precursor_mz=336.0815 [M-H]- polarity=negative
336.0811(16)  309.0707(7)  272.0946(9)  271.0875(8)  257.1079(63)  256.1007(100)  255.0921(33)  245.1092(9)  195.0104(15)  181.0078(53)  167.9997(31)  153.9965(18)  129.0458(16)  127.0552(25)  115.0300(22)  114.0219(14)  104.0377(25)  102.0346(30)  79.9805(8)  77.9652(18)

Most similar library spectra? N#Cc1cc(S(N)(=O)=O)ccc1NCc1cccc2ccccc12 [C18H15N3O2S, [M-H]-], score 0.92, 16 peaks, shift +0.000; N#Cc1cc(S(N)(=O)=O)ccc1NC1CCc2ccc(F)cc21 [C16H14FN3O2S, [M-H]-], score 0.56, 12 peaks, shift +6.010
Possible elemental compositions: C18H15N3O2S (+0.8 ppm), C9H22Cl2FN5OS (-5.5 ppm), C15H17Cl2N5 (+7.9 ppm), C13H13F2N7S (-9.9 ppm); 84 CHNOPSFCl formulas within 10 ppm
Give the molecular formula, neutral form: C18H15N3O2S
DBE: 13
Structure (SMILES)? N#Cc1cc(S(N)(=O)=O)ccc1NCc1ccc2ccccc2c1
Instrument: Bruker timsTOF Pro 2
Collision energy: 40 eV
CCS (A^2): 184.1
